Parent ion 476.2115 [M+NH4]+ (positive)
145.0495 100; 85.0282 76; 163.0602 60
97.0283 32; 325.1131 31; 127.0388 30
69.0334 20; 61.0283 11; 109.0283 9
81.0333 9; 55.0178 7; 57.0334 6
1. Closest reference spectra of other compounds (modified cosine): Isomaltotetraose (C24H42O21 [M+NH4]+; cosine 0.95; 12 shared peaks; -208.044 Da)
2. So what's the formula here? C21H30O11
3. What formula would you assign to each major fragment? 325.1131 C12H21O10+; 163.0602 C6H11O5+; 145.0495 C6H9O4+; 97.0283 C5H5O2+; 85.0282 C4H5O2+
4. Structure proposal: C=CCc1ccc(OC2OC(COC3OC(CO)C(O)C(O)C3O)C(O)C(O)C2O)cc1
5. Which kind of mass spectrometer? Orbitrap ID-X, MSn scans merged into one pseudo-MS2
6. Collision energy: merged NCE 15/20/40/60
